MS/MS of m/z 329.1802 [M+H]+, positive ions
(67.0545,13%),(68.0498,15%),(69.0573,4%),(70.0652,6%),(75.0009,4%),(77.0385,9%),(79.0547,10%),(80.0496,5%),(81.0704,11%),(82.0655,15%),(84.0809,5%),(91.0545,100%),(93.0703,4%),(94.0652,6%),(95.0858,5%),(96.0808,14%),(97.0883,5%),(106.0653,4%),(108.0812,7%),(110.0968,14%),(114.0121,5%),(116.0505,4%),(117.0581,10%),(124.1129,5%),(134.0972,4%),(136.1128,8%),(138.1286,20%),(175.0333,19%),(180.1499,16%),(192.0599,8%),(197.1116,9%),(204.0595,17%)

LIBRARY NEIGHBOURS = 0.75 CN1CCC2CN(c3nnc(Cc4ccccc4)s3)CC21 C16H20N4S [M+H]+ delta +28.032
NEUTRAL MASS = 328.1722
FORMULA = C18H24N4S
DIAGNOSTIC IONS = 91.0545 = benzyl/tropylium; 77.0385 = phenyl
SMILES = c1ccc(Cc2nnc(N3CCCC(C4CCNC4)C3)s2)cc1
NAME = 1-(5-benzyl-1,3,4-thiadiazol-2-yl)-3-(pyrrolidin-3-yl)piperidine
INSTRUMENT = Bruker timsTOF Pro 2
COLLISION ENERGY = 60 eV
CCS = 180.2
